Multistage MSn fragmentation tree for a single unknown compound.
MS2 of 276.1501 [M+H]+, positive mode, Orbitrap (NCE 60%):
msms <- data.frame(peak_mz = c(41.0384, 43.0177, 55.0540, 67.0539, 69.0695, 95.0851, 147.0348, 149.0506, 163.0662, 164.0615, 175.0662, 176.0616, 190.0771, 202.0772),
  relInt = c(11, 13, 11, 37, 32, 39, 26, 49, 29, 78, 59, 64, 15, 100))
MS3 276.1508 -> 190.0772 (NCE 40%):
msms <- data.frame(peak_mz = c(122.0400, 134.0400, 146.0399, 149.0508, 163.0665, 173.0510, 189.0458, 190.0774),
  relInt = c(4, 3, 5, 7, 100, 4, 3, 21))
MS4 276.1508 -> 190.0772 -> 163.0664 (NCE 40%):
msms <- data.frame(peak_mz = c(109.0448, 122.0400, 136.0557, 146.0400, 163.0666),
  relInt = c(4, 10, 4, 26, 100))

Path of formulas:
C15H19FN3O+ -(C5H10O)-> C10H9FN3+ -(CHN)-> C9H8FN2+
FORMULA: C15H18FN3O
SMILES: CC1(C)CCC(CNc2ncnc3ccc(F)cc23)O1
NAME: N-[(5,5-dimethyloxolan-2-yl)methyl]-6-fluoroquinazolin-4-amine
